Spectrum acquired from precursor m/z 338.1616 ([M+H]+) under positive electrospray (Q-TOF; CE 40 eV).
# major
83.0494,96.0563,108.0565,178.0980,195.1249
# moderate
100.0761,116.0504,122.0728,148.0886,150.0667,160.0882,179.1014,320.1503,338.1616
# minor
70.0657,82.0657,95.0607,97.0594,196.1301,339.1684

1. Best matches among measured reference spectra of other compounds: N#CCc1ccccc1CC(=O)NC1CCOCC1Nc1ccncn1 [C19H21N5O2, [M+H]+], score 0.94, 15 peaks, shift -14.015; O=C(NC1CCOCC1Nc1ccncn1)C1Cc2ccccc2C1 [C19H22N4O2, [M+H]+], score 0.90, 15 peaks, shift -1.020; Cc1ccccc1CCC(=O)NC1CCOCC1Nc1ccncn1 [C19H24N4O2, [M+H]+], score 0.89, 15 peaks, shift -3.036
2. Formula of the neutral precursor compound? C18H19N5O2
3. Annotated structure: N#Cc1cccc(CC(=O)NC2CCOCC2Nc2ccncn2)c1
